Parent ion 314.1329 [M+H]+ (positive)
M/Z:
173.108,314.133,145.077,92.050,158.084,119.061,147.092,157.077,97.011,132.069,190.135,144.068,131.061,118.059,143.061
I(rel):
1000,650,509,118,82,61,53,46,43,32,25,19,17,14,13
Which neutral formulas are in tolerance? C17H19N3OS (+2.4 ppm), C15H21FNO3P (+4.2 ppm), C9H23N5O3S2 (+4.4 ppm); 37 CHNOPSFCl formulas within 10 ppm
Provide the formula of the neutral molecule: C17H19N3OS
Determine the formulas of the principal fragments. 173.108 C11H13N2+; 158.084 C10H10N2+; 147.092 C9H11N2+; 145.077 C9H9N2+; 119.061 C7H7N2+
Can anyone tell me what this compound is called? N-[1-(1-ethyl-1H-1,3-benzodiazol-2-yl)ethyl]-2-(thiophen-2-yl)acetamide
Structural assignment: CCn1c(C(C)NC(=O)Cc2cccs2)nc2ccccc21
Which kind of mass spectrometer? Bruker timsTOF Pro 2
CE: stepped 20/40/60 eV
Collision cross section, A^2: 173.3
